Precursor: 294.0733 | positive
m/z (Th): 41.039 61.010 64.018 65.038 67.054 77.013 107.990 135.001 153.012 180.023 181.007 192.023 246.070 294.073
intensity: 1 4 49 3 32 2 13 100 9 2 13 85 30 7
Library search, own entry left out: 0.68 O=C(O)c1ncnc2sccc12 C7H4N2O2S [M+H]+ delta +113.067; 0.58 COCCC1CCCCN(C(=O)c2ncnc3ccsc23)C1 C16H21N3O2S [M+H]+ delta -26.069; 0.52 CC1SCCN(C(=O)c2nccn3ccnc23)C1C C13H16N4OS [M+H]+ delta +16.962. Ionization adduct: [M+H]+. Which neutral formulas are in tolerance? C9H12FN3O7 (+0.3 ppm), C13H15N3OS2 (+1.3 ppm), C7H12ClF4N5O (-2.1 ppm); 28 CHNOPSFCl formulas within 5 ppm. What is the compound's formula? C13H15N3OS2. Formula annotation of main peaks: 192.023 C8H6N3OS+, 135.001 C6H3N2S+, 64.018 C4H2N+. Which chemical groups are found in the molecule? amide, thioether, pyrrolidine, thiophene, pyrimidine. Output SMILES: c1cc2c(C(=O)N3CCCC3CSC)ncnc2s1. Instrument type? Orbitrap ID-X, MSn scans merged into one pseudo-MS2. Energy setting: merged NCE 20/30/40/60.
